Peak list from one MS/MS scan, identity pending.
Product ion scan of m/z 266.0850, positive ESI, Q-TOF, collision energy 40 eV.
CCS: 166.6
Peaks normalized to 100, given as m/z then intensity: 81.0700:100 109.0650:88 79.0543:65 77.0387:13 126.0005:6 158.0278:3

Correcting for [M+H]+, the parent compound comes out at 266.0850 - 1.0073 = 265.0777 Da.
10 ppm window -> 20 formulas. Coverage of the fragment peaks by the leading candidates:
C13H15NO3S +1.7 ppm, 100%
C8H10F3N5O2 -3.5 ppm, 100%
C10H13F2NO5 +5.8 ppm, 100%
C11H12FN5S -7.6 ppm, 100%
Tie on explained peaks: C13H15NO3S vs C8H10F3N5O2. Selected C13H15NO3S at +1.7 ppm, RDBE 7.
Fragment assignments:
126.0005 C5H4NOS+, loss of C8H12O2
109.0650 C7H9O+, loss of C6H7NO2S
81.0700 C6H9+, loss of C7H7NO3S
79.0543 C6H7+, loss of C7H9NO3S
77.0387 C6H5+, loss of C7H11NO3S
Possible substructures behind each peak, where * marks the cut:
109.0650 *C(=O)C1C2CCCC21
81.0700 *C1C2CCCC12
79.0543 *C1C2CCCC12
In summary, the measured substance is COC(=O)c1csc(NC(=O)C2C3CCCC32)c1, of composition C13H15NO3S.
